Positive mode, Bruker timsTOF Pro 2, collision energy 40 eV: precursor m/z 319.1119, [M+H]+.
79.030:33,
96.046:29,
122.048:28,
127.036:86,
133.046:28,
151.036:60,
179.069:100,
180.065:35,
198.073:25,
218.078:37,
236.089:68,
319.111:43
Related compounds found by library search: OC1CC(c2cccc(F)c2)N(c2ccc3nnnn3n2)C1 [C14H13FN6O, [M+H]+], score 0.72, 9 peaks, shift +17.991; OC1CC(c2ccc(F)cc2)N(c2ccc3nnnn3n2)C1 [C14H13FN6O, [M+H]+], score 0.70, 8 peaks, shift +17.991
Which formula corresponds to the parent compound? C14H12F2N6O
Major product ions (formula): 198.073 C10H10F2NO+; 179.069 C6H7N6O+
Substructure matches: alcohol, benzene ring, pyrrolidine, aryl fluoride
Structure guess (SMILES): OC1CC(c2cc(F)ccc2F)N(c2ccc3nnnn3n2)C1
